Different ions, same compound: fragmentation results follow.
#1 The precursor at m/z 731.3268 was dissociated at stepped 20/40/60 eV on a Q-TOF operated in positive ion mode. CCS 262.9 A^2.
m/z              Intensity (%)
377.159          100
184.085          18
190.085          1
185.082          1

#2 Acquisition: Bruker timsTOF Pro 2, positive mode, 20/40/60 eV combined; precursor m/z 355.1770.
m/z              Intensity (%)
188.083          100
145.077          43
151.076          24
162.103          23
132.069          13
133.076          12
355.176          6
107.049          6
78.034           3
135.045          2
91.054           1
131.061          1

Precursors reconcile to 354.1688 from 731.3268 as [2M+Na]+; 354.1697 from 355.1770 as [M+H]+.
Which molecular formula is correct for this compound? C19H22N4O3. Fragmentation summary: from the [2M+Na]+ precursor, 377.159 C19H22N4NaO3+, 184.085 C9H11N3Na+. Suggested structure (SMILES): c1c(CNC(=O)NCCc2cn3ccccc3n2)ccc(OC)c1OC.
